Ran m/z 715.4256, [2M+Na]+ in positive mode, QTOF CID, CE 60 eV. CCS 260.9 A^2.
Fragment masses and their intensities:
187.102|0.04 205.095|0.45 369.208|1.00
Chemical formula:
C16H28F2N4O2
